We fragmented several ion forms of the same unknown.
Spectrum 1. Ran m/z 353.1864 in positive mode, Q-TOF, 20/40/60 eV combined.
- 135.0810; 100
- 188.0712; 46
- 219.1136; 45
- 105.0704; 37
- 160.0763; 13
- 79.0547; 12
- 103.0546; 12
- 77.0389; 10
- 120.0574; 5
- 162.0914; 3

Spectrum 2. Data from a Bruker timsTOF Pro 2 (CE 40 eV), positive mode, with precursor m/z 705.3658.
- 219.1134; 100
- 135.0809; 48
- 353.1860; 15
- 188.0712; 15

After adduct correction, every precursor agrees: 352.1791 from 353.1864 as [M+H]+; 352.1793 from 705.3658 as [2M+H]+.
What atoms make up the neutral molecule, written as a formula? C21H24N2O3. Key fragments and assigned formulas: from the [2M+H]+ precursor, 353.1860 C21H25N2O3+; 219.1134 C12H15N2O2+; 188.0712 C11H10NO2+; 135.0809 C9H11O+. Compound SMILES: COc1ccccc1C(C)N(C)C(=O)c1cccc(N2CCCC2=O)c1.
